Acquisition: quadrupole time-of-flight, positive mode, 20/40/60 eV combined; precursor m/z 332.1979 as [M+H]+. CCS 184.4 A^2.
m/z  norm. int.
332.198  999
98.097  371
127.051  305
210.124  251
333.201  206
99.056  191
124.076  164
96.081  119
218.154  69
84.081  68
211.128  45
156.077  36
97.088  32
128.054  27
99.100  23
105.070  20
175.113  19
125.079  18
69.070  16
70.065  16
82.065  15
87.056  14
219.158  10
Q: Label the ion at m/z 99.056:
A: C4H7N2O+
Q: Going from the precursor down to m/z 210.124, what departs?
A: C8H10O
Q: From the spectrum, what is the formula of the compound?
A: C18H25N3O3
Q: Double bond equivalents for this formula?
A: 8
Q: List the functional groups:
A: amide, tertiary amine, urea, benzene ring, piperidine
Q: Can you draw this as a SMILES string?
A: c1ccc(C)c(OC2CCN(CC(=O)N3CCNC3=O)CC2)c1C
